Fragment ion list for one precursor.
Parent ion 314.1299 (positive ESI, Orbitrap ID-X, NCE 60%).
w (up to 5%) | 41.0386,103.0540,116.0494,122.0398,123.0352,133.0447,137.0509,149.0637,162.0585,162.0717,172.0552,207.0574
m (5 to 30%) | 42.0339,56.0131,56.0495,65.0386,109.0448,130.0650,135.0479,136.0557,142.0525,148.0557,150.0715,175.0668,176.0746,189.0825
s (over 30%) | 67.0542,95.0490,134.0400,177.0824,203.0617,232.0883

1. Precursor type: [M+H]+
2. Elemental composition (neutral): C17H16FN3O2
3. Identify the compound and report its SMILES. Cn1nc(-c2ccc(F)cc2)cc1C(=O)NCCc1ccoc1
